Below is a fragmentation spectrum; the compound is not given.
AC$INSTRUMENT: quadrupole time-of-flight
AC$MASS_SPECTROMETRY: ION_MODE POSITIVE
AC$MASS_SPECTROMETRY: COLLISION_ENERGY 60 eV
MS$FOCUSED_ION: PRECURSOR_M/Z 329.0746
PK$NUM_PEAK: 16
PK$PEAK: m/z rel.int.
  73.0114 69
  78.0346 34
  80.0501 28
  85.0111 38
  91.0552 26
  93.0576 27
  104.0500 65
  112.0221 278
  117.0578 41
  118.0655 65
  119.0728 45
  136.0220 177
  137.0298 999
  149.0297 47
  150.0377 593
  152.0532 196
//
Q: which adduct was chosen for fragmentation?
[M+H]+
neutral_monoisotopic_mass:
328.0664
Give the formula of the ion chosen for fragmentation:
C12H17N4O3S2+
Which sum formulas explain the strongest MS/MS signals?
152.0532 C8H10NS+, 150.0377 C8H8NS+, 137.0298 C7H7NS+, 136.0220 C7H6NS+, 112.0221 C5H6NS+
Deduce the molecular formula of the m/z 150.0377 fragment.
C8H8NS+
From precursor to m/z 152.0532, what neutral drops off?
C4H7N3O3S
Which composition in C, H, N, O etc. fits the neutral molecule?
C12H16N4O3S2
Rings/DBs:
7
Structural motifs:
aniline nitrogen, sulfonamide, thiazole
Connectivity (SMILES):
Cc1cnc(C(NS(=O)(=O)c2c(N)noc2C)C2CC2)s1
